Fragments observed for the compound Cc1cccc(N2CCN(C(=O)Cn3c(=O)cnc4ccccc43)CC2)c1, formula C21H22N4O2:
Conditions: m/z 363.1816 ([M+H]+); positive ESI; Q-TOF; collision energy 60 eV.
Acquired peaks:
131.061 999 C8H7N2+
104.050 101 C7H6N+
134.097 77 C9H12N+
77.039 38 C6H5+
159.056 33 C9H7N2O+
119.073 26 C8H9N+
177.139 21 C11H17N2+
